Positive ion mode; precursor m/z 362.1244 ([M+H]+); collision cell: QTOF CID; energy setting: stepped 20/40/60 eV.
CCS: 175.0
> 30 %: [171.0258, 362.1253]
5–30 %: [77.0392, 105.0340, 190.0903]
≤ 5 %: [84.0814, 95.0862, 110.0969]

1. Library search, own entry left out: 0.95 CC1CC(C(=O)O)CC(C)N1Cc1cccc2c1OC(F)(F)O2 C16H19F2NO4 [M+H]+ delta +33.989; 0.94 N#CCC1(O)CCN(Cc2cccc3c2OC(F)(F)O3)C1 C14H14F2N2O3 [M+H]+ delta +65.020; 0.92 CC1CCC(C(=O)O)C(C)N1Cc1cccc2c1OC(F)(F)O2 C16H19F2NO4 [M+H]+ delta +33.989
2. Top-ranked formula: C16H21F2NO4S
3. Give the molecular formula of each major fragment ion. 190.0903 C8H16NO2S+; 110.0969 C7H12N+; 105.0340 C7H5O+
4. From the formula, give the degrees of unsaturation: 6
5. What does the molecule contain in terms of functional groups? sulfone; tertiary amine; benzene ring; piperidine
6. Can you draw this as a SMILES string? CS(=O)(=O)CCC1CCCCN1Cc1cccc2c1OC(F)(F)O2
7. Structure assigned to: 1-[(2,2-difluoro-1,3-dioxaindan-4-yl)methyl]-2-(2-methanesulfonylethyl)piperidine
